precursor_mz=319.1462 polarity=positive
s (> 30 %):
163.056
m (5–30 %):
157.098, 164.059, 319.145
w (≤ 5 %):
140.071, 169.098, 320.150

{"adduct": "[M+H]+", "neutral_mass": "318.1380", "candidate_formulas": "C8H21F2N6O3P (+2.6 ppm), C17H19FN2O3 (+3.0 ppm), C10H22N8S2 (-6.2 ppm), C15H19ClN6 (+9.3 ppm); 48 CHNOPSFCl formulas within 10 ppm", "formula": "C17H19FN2O3", "smiles": "Cc1c(CNC(=O)C2CCN(C)C(=O)C2)oc2ccc(F)cc12", "instrument": "Bruker timsTOF Pro 2", "collision_energy": "20 eV", "ccs": "175.0"}
